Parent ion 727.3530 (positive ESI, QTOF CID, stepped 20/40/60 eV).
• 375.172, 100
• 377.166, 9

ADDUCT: [2M+Na]+
FORMULA: C18H28N2O3S
PRECURSOR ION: C36H56N4NaO6S2+
